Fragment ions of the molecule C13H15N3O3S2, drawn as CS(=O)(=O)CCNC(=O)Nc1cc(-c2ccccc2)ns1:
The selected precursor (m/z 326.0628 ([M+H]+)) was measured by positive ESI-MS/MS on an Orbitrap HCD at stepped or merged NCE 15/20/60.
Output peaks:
203.027/100.0 326.063/85.0 124.043/38.1 177.048/38.0 74.006/22.2 99.985/21.2 160.022/10.5 150.037/7.8
